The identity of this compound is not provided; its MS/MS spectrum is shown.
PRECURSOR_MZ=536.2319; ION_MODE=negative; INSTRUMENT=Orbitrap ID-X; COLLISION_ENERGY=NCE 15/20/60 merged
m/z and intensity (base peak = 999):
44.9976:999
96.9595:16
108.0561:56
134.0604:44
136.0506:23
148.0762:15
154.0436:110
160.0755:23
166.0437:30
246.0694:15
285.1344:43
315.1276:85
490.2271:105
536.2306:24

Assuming [M+HCOO]-, subtracting the adduct gives 536.2319 - 44.9982 = 491.2337 Da for the neutral.
Elemental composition C27H33N5O2S (-3.7 ppm, RDBE 14), picked from 99 formulas within 5 ppm.
What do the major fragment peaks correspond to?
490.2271 C27H32N5O2S-, loss of formic acid from the adduct (CH2O2)
315.1276 C16H19N4OS-, loss of C12H15NO3
154.0436 C6H8N3S-, loss of C22H26N2O4
134.0604 C8H8NO-, loss of C20H26N4O3S
108.0561 C5H6N3-, loss of C23H28N2O4S
Portions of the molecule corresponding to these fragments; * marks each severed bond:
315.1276 *CSc1cc(N2CCN(c3ccccc3OC)CC2)ncn1
Compound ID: 2-({6-[4-(2-METHOXYPHENYL)PIPERAZIN-1-YL]PYRIMIDIN-4-YL}SULFANYL)-N-(4-PHENYLBUTAN-2-YL)ACETAMIDE; molecular formula C27H33N5O2S; SMILES COc1ccccc1N1CCN(c2cc(SCC(=O)NC(C)CCc3ccccc3)ncn2)CC1
